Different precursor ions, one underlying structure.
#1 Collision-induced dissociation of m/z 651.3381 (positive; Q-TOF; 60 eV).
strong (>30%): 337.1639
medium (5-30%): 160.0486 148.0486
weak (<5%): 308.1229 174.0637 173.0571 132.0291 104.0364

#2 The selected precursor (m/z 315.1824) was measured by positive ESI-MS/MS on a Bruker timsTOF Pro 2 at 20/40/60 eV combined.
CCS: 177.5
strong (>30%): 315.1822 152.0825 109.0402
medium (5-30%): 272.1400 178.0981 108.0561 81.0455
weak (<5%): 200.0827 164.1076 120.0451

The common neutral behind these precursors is 314.1744 from 651.3381 as [2M+Na]+, 314.1751 from 315.1824 as [M+H]+.
1. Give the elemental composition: C17H22N4O2
2. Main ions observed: from the [M+H]+ precursor, 272.1400 C15H18N3O2+, 178.0981 C9H12N3O+, 152.0825 C7H10N3O+, 109.0402 C5H5N2O+, 108.0561 C5H6N3+
3. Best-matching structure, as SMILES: CCOc1ccccc1N1CCN(C(=O)c2cn(C)cn2)CC1
